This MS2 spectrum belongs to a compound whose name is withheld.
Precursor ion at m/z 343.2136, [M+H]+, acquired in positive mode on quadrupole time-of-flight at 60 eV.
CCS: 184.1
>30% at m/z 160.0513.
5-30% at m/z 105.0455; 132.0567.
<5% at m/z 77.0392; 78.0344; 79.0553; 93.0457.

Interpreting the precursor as [M+H]+ gives M = 343.2136 - 1.0073, i.e. 342.2063 Da.
Within 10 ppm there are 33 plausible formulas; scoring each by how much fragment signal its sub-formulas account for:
C12H26N10S +0.2 ppm, 100%
C19H26N4O2 +2.2 ppm, 100%
C14H27ClN8 +4.7 ppm, 100%
C17H25F3N4 +9.3 ppm, 100%
Fragment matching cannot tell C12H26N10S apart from C19H26N4O2; the correct formula is C19H26N4O2 (+2.2 ppm, RDBE 9).
So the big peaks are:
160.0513 C8H6N3O+, loss of C11H21NO
132.0567 C7H6N3+, loss of C12H21NO2
Solution: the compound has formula C19H26N4O2 and SMILES c12nc(C)ccn1ncc2C(=O)N(C)C1CC(OCC)C12CCCC2.
